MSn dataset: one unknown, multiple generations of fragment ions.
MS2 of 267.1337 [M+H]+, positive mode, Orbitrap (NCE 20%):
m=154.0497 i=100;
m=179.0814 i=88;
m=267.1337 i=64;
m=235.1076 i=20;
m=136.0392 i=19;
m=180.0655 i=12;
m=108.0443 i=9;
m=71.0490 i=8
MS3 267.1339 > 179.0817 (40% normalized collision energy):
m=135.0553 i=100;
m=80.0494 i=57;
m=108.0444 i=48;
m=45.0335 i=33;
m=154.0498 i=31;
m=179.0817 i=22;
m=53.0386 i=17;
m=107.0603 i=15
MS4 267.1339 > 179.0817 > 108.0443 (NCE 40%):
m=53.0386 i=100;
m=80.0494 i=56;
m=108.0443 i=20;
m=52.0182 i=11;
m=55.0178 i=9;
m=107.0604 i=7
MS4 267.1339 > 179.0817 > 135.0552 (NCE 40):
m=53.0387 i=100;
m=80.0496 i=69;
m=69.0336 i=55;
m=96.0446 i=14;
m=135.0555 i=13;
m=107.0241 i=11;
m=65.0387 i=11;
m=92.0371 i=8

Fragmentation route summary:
C13H19N2O4+ -(C4H8O2)-> C9H11N2O2+ -(C3H5NO)-> C6H6NO+
C13H19N2O4+ -(C4H8O2)-> C9H11N2O2+ -(C2H4O)-> C7H7N2O+
What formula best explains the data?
C13H18N2O4
Known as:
4-(5-cyclopropyl-1,3-oxazole-4-carbonyl)-2-(methoxymethyl)morpholine
Structure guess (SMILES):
COCC1CN(C(=O)c2ncoc2C2CC2)CCO1
